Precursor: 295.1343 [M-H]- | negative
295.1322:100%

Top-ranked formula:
C19H20O3
Precursor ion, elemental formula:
C19H19O3-
Instrument:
Orbitrap ID-X
Which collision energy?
NCE 20
